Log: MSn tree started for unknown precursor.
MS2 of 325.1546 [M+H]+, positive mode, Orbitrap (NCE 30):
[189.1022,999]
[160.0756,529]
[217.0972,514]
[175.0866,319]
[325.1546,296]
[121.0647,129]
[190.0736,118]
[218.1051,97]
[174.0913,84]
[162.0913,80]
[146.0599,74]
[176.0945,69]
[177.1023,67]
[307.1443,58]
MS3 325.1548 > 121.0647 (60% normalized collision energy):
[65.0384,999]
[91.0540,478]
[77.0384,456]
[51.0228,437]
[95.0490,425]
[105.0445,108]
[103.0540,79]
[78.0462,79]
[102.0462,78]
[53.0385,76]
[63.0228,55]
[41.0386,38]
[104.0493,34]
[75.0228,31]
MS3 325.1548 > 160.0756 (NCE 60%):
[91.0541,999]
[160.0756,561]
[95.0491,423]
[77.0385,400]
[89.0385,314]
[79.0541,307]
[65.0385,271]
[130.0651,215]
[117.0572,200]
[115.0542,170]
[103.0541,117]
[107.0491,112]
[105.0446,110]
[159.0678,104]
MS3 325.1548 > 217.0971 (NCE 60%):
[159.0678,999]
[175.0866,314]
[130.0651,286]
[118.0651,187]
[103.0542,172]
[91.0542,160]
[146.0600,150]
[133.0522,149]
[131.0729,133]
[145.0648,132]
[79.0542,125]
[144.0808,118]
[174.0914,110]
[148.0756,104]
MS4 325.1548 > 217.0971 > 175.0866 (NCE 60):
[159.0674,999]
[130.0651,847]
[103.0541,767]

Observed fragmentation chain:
C19H21N2O3+ -(C11H12N2O2)-> C8H9O+
C19H21N2O3+ -(C9H11NO2)-> C10H10NO+
C19H21N2O3+ -(C7H8O)-> C12H13N2O2+ -(C2H2O)-> C10H11N2O+
Which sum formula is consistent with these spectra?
C19H20N2O3
Identify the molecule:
N'-(8-methyl-2,3-dihydro-4H-chromen-4-ylidene)-2-(4-methylphenoxy)acetohydrazide
Best-matching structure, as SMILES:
Cc1ccc(OCC(=O)NN=C2CCOc3c(C)cccc32)cc1
